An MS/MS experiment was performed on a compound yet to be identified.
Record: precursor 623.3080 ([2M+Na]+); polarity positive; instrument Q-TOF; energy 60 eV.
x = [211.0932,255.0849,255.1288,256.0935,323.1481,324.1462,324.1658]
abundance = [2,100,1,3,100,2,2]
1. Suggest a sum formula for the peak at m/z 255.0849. C11H12N4NaO2+
2. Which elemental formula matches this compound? C16H20N4O2
3. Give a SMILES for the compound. Cc1cc(C)nc(-n2cc(C(=O)OC3CCCC3)c(C)n2)n1
4. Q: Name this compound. cyclopentyl 1-(4,6-dimethylpyrimidin-2-yl)-3-methyl-1H-pyrazole-4-carboxylate
